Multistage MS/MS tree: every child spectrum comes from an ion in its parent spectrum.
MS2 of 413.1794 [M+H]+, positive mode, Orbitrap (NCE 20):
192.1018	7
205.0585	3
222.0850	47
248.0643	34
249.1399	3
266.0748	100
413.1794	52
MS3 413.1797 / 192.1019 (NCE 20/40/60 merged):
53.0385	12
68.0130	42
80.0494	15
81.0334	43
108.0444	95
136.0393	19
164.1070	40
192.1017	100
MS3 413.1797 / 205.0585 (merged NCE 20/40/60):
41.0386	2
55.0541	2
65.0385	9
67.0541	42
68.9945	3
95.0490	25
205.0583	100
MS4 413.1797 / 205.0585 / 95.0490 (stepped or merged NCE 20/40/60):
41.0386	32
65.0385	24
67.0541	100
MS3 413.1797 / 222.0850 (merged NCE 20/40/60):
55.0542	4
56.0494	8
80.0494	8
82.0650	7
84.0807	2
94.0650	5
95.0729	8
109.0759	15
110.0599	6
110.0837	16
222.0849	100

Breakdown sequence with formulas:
C19H24F3N4O3+, minus C8H10F3N3O gives C11H14NO2+
C19H24F3N4O3+, minus C11H16N2O2 gives C8H8F3N2O+, minus C2HF3N2 gives C6H7O+
C19H24F3N4O3+, minus C11H13NO2 gives C8H11F3N3O+
Proposed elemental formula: C19H23F3N4O3. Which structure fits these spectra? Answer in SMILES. CCCCOc1ccc(NC(=O)N2CCC(c3nnc(C(F)(F)F)o3)CC2)cc1.
